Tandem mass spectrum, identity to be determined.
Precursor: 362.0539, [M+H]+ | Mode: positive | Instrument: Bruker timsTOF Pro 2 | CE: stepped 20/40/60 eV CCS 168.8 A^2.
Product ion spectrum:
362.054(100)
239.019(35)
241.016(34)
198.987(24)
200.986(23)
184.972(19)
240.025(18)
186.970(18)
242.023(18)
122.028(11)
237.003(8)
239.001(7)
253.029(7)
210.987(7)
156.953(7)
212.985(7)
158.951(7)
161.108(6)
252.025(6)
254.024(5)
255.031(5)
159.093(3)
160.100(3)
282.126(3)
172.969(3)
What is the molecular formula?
C13H20BrN3O2S
Output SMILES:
CN(CC1CCCN(c2cncc(Br)c2)C1)S(C)(=O)=O
